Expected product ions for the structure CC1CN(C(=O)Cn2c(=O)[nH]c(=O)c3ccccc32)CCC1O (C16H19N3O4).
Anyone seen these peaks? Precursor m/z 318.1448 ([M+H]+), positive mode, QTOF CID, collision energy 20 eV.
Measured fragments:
mass_to_charge 318.145 | y 6 | label C16H20N3O4+ / mass_to_charge 203.046 | y 88 | label C10H7N2O3+ / mass_to_charge 175.051 | y 73 | label C9H7N2O2+ / mass_to_charge 132.045 | y 16 / mass_to_charge 116.108 | y 100 | label C6H14NO+ / mass_to_charge 98.097 | y 8 | label C6H12N+
CCS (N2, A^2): 172.4
